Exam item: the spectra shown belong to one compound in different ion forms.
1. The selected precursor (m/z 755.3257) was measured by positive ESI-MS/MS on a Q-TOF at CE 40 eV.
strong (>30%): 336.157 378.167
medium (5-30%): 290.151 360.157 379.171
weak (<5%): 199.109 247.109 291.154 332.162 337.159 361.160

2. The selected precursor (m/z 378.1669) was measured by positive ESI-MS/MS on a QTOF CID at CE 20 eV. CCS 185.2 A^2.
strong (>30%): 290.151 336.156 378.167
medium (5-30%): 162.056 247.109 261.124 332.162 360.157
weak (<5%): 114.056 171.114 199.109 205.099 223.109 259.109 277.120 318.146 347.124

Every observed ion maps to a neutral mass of 377.1592 from 755.3257 as [2M+H]+, 377.1596 from 378.1669 as [M+H]+.
Formula: C18H23N3O6. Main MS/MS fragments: from the [2M+H]+ precursor, 378.167 C18H24N3O6+; 360.157 C18H22N3O5+; 336.157 C16H22N3O5+; 290.151 C15H20N3O3+. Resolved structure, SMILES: CNC(=O)c1cccc(C(=O)N2CCOC(CN(CC(=O)O)C(C)=O)C2)c1.
